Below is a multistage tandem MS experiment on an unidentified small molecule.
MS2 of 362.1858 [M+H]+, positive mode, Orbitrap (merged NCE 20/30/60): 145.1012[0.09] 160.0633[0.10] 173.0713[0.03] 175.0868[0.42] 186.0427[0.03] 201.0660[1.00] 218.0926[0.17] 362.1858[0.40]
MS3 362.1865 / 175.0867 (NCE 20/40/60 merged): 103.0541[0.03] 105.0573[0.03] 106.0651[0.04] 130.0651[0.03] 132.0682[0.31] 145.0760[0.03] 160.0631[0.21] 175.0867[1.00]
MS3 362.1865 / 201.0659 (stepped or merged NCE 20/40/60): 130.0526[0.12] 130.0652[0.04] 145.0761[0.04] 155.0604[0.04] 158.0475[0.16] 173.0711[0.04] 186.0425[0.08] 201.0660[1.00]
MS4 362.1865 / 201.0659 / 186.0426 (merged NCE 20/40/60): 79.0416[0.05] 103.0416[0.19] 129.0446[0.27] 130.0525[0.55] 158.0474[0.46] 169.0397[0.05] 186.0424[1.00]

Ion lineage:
C22H24N3O2+, minus C12H13NO gives C10H11N2O+
C22H24N3O2+, minus C11H15N gives C11H9N2O2+, minus CH3 gives C10H6N2O2+
{"formula": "C22H23N3O2", "smiles": "Cn1c(=O)ccc2ccc(NC(=O)NC3(C)CCCc4ccccc43)cc21"}
